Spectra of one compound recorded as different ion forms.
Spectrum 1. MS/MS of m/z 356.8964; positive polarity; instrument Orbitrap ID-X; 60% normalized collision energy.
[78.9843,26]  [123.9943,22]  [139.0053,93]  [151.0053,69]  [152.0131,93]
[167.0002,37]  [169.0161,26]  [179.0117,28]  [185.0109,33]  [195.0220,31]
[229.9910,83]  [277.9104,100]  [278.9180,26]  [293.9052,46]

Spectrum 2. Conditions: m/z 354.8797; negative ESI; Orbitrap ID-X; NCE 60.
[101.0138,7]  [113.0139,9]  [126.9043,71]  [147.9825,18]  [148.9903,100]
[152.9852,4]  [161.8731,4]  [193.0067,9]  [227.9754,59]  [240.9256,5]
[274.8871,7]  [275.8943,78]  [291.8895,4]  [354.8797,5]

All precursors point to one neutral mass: 355.8891 from 356.8964 as [M+H]+; 355.8870 from 354.8797 as [M-H]-.
1. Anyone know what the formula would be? C8H6ClIN2O2S
2. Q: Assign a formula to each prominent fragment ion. from the [M+H]+ precursor, 277.9104 C7H4ClIN2+, 229.9910 C8H7ClN2O2S+, 195.0220 C8H7N2O2S+, 152.0131 C7H5ClN2+, 151.0053 C7H4ClN2+
3. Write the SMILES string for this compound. CS(=O)(=O)c1nc2cc(I)c(Cl)cc2[nH]1
